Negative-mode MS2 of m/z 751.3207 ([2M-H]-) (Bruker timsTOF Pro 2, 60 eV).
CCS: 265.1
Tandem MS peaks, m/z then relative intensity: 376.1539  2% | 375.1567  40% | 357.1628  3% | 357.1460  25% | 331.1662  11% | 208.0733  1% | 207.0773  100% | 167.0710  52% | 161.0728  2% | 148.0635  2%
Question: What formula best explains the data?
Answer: C19H24N2O6
Question: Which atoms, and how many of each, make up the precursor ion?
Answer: C38H47N4O12-
Question: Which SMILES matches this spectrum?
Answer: COc1cc(NC(=O)CC2(C(=O)O)CCCCC2)ccc1N1CCOC1=O
